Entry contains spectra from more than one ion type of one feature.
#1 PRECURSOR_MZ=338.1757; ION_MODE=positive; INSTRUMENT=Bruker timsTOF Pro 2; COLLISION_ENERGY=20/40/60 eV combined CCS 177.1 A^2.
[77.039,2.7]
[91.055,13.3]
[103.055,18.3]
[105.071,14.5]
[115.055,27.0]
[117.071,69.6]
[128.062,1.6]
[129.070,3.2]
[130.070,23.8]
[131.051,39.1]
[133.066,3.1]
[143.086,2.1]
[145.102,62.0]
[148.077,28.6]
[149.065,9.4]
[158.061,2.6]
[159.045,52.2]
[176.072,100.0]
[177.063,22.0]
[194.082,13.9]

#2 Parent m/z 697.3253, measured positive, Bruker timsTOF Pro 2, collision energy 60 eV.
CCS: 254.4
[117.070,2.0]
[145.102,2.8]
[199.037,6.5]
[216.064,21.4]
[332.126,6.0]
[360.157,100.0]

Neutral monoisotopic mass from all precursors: 337.1684 from 338.1757 as [M+H]+, 337.1680 from 697.3253 as [2M+Na]+.
Formula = C21H23NO3
Fragments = from the [M+H]+ precursor, 176.072 C10H10NO2+, 159.045 C10H7O2+, 145.102 C11H13+, 131.051 C9H7O+, 117.071 C9H9+
Smiles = Cc1ccccc1C1(NC(=O)CCc2ccccc2C(=O)O)CCC1
Name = 2-(2-{[1-(2-methylphenyl)cyclobutyl]carbamoyl}ethyl)benzoic acid
